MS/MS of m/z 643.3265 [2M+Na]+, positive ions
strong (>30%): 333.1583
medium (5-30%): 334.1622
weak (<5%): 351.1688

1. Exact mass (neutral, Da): 310.1681
2. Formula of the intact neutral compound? C19H22N2O2
3. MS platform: Bruker timsTOF Pro 2
4. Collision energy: 40 eV
5. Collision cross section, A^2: 271.5
